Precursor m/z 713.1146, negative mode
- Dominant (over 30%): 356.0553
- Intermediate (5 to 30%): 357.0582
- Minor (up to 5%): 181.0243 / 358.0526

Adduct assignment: [2M-H]-
Write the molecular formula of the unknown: C14H16FN3O3S2
Which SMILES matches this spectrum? Cc1cc2sc(NC(=O)NC3(C)CCS(=O)(=O)C3)nc2cc1F
Which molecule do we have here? 3-(5-fluoro-6-methyl-1,3-benzothiazol-2-yl)-1-(3-methyl-1,1-dioxo-1lambda6-thiolan-3-yl)urea
Which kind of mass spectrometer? Bruker timsTOF Pro 2
Collision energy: 20 eV
Collision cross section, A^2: 264.1
